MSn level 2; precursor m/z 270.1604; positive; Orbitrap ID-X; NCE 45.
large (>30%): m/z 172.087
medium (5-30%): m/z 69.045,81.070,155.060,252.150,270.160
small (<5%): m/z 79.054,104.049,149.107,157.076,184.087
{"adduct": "[M+H]+", "formula": "C16H19N3O", "smiles": "C1(O)CCCCC1Nc1ccnc(-c2ccccc2)n1"}
